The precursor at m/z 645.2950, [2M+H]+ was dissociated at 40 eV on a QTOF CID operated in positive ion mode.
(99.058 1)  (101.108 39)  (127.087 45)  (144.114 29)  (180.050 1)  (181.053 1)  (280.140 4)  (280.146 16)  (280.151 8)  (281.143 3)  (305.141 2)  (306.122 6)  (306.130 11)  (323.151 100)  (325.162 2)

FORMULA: C15H19FN4O3
FRAGMENTS: 323.151 C15H20FN4O3+, 280.146 C14H19FN3O2+, 144.114 C6H14N3O+, 127.087 C6H11N2O+, 101.108 C5H13N2+
SMILES: NC(=O)N1CCCN(C(=O)CNC(=O)c2cccc(F)c2)CC1
